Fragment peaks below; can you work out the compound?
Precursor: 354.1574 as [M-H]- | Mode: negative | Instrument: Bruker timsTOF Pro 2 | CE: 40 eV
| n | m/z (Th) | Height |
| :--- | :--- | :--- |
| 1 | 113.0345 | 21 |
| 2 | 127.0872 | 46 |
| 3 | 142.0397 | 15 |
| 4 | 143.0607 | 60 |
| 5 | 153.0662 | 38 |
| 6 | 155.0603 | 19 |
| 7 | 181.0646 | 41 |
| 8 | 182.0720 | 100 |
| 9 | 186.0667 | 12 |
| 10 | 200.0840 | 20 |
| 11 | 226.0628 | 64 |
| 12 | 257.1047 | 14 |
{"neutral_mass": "355.1644", "formula": "C18H21N5O3", "rdbe": "11", "groups": "amide, pyridine, pyrrolidine", "smiles": "CNC(=O)C1CCCN1C(=O)CNC(=O)c1cc(-n2cccc2)ccn1"}
